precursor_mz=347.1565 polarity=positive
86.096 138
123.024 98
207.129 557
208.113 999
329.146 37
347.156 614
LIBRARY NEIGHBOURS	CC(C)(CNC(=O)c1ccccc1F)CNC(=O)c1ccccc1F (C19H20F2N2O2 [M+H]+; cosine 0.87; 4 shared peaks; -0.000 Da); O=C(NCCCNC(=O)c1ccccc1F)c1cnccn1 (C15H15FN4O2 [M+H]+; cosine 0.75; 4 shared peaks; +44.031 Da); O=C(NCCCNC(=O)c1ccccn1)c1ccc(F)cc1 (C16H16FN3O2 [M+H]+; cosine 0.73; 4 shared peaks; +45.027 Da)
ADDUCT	[M+H]+
FORMULA	C19H20F2N2O2
FRAGMENTS	329.146 C19H19F2N2O+; 208.113 C12H15FNO+; 207.129 C12H16FN2+; 123.024 C7H4FO+; 86.096 C5H12N+
NEUTRAL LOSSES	H2O (water) to 329.146
NAME	3-fluoro-N-{3-[(3-fluorobenzoyl)amino]-2,2-dimethylpropyl}benzamide
SMILES	CC(C)(CNC(=O)c1cccc(F)c1)CNC(=O)c1cccc(F)c1
INSTRUMENT	Orbitrap ID-X
COLLISION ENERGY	NCE 20%
